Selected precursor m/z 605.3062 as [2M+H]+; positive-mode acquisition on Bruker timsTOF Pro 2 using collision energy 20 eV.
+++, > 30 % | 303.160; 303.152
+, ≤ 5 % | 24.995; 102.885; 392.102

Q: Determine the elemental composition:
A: C14H18N6O2
